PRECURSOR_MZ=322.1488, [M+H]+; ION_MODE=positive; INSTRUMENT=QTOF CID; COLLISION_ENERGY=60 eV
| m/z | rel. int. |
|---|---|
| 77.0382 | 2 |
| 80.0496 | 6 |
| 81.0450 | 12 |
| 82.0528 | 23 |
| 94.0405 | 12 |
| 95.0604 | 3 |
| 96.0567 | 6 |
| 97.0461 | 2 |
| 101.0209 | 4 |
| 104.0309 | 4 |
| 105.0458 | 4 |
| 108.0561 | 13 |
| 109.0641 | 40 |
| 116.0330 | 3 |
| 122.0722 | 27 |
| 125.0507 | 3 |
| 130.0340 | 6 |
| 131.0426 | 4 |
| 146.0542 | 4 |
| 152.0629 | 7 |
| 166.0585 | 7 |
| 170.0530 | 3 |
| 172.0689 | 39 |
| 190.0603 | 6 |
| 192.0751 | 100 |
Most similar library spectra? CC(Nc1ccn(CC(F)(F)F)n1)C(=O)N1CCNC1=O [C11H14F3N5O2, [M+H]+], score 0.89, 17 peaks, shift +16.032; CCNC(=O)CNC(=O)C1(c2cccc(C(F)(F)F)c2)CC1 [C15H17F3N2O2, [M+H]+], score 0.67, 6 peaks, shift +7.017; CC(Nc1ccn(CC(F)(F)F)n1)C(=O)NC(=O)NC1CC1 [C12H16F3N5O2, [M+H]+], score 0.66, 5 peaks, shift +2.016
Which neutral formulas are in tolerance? C12H18F3N5O2 (+0.8 ppm), C14H24FNO4S (+1.6 ppm), C11H23ClF3N3O2 (-4.9 ppm); 30 CHNOPSFCl formulas within 10 ppm
Predicted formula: C12H18F3N5O2
Determine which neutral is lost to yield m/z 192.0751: C5H10N2O2
Calc. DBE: 5
Please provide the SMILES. CC(C)NC(=O)NC(=O)C(C)Nc1ccn(CC(F)(F)F)n1
Any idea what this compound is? 3-(propan-2-yl)-1-(2-{[1-(2,2,2-trifluoroethyl)-1H-pyrazol-3-yl]amino}propanoyl)urea
